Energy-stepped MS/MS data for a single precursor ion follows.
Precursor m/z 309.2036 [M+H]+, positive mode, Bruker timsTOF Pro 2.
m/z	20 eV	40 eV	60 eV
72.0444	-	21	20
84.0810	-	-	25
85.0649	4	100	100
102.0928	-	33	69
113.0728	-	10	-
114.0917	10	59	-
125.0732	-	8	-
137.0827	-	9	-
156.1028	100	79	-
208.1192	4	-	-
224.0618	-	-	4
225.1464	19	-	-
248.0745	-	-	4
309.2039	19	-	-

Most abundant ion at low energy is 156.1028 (C8H14NO2+); at high energy it is 85.0649 (C5H9O+).
fragments	225.1464 C9H17N6O+, 156.1028 C8H14NO2+, 114.0917 C6H12NO+, 113.0728 C5H9N2O+, 102.0928 C5H12NO+, 85.0649 C5H9O+, 84.0810 C5H10N+, 72.0444 C3H6NO+
formula	C14H24N6O2
smiles	n1(C2CC2)nnnc1C(C)NC(=O)CCNC(=O)CC(C)C
